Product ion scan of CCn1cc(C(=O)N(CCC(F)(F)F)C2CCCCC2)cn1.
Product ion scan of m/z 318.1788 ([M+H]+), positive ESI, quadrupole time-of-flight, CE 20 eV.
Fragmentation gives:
97.077, int 2
123.056, int 11
218.091, int 6
236.101, int 100
318.179, int 73
